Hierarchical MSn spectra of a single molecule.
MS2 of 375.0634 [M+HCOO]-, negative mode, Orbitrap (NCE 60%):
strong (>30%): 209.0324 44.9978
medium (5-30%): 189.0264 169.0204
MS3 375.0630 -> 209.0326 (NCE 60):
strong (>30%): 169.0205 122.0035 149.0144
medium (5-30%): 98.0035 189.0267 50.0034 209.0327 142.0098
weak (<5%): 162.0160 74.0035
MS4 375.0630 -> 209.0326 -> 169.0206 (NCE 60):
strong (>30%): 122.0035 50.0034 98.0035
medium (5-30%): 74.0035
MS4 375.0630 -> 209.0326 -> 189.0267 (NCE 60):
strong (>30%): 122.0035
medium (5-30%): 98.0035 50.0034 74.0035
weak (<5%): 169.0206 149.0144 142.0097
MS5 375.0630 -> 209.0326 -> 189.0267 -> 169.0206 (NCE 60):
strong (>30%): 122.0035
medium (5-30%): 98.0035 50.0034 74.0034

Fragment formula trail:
C15H14F3N2O4S- -(C5H10O4S)-> C10H4F3N2- -(F2H2)-> C10H2FN2-
C15H14F3N2O4S- -(C5H10O4S)-> C10H4F3N2- -(FH)-> C10H3F2N2- -(FH)-> C10H2FN2-
Candidate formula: C14H13F3N2O2S
Structure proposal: CC(CS(C)(=O)=O)n1ccc2c(C(F)(F)F)c(C#N)ccc21
